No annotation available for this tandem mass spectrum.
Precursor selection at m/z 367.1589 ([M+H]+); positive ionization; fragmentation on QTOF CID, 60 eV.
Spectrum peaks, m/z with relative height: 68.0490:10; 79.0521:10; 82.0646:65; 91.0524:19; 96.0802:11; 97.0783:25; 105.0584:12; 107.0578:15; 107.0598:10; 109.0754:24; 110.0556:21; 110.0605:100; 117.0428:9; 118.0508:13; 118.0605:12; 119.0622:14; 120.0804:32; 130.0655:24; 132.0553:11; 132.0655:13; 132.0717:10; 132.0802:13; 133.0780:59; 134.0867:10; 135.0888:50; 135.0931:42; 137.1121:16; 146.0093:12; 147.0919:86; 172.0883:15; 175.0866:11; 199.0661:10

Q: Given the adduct [M+H]+, what is the neutral mass? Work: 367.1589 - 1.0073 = 366.1516 Da.
Accurate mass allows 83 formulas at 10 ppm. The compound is C17H20F2N4O3 (+3.5 ppm, 9 rings plus double bonds).
Fragment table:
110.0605 C6H8NO+, loss of C11H13F2N3O2
97.0783 C5H9N2+, loss of C12H12F2N2O3
68.0490 C4H6N+, loss of C13H15F2N3O3
Suggested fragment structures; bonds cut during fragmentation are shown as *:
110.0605 *CC1CC(=O)N(C)C1*
97.0783 *c1cnn(C)c1C
Best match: c1(C2C(CNC(=O)c3ccc(C(F)F)o3)CC(=O)N2C)cnn(C)c1C [C17H20F2N4O3]
Note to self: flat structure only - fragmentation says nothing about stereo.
